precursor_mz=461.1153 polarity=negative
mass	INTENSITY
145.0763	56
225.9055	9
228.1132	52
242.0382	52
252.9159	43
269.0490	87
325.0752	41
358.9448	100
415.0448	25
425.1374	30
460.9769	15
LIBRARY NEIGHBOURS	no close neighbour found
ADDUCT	[M+Cl]-
FORMULA	C22H23ClN4O3
SMILES	COc1ccc(NC(=O)Cn2c(Nc3cc(C)cc(C)c3)nc(C)cc2=O)cc1Cl
INSTRUMENT	Orbitrap ID-X
COLLISION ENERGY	NCE 15/20/60 merged
